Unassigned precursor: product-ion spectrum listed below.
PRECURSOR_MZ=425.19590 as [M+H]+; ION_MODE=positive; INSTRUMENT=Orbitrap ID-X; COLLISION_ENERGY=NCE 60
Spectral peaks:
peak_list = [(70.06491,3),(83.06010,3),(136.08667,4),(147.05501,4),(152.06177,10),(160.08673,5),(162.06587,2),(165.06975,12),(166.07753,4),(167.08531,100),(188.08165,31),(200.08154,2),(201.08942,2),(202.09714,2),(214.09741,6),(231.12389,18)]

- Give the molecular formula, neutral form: C26H24N4O2
- Top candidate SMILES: O=C(C(c1ccccc1)c1ccccc1)N1CCN(c2ccc(-c3ccco3)nn2)CC1
